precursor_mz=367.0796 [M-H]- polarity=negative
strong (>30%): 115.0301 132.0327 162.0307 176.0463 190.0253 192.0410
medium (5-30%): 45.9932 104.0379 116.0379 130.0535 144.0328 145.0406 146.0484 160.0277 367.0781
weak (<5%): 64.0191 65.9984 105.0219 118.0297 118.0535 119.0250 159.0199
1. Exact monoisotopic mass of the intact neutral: 368.0869
2. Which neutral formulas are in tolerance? C16H12N6O5 (-0.1 ppm), C8H22ClFN6O3S2 (+0.4 ppm), C11H23F2O7PS (-0.4 ppm), C18H22Cl2N2S (-3.3 ppm); 74 CHNOPSFCl formulas within 5 ppm
3. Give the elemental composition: C16H12N6O5
4. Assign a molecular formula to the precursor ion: C16H11N6O5-
5. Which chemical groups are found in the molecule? nitro, benzene ring, imidazole
6. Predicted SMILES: c12ccc([N+](=O)[O-])cc1[nH]c(COCc1nc3ccc([N+](=O)[O-])cc3[nH]1)n2
7. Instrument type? Orbitrap ID-X, MSn scans merged into one pseudo-MS2
8. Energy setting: stepped or merged NCE 20/30/40/60
